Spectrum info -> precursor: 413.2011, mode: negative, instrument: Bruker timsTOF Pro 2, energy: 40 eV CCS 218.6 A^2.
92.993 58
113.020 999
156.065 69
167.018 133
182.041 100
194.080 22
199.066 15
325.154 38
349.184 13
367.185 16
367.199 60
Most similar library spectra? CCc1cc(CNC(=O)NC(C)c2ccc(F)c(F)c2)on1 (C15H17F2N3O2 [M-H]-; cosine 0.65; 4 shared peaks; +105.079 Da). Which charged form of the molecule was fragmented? [M+HCOO]-. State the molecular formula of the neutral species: C18H26F2N4O2. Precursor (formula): C19H27F2N4O4-. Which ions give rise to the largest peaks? 156.065 C8H8F2N-; 113.020 C6H3F2-. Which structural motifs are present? amide, tertiary amine, urea, benzene ring, piperidine, aryl fluoride. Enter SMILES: CC(NC(=O)NC1CCN(CC(=O)N(C)C)CC1)c1ccc(F)c(F)c1.
